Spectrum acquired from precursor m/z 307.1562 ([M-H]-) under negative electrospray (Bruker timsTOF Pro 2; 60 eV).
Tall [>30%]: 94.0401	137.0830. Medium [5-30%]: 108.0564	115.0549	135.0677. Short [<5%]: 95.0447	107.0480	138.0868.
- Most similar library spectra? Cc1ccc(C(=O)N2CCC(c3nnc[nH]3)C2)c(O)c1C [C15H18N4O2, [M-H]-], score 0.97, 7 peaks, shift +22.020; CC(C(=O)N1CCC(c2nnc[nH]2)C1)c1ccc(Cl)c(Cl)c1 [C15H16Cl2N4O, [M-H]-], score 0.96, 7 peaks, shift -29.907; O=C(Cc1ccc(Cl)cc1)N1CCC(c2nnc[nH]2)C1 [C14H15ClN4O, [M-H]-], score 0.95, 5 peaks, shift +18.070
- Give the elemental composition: C18H20N4O
- What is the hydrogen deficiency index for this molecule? 11
- functional_groups: amide, benzene ring, pyrrolidine
- Structural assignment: O=C(C1CC12CCc1ccccc12)N1CCC(c2nnc[nH]2)C1
- Compound: 3-[1-({2',3'-dihydrospiro[cyclopropane-1,1'-inden]-3-yl}carbonyl)pyrrolidin-3-yl]-4H-1,2,4-triazole
